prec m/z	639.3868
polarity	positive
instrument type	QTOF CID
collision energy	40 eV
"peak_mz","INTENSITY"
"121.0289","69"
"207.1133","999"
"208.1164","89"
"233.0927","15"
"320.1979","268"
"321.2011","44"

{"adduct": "[2M+H]+", "formula": "C17H25N3O3", "rdbe": "7", "groups": "amide, phenol, urea, benzene ring, piperazine", "name": "N-(2,2-dimethylpropyl)-4-(3-hydroxybenzoyl)piperazine-1-carboxamide", "smiles": "CC(C)(C)CNC(=O)N1CCN(C(=O)c2cccc(O)c2)CC1"}
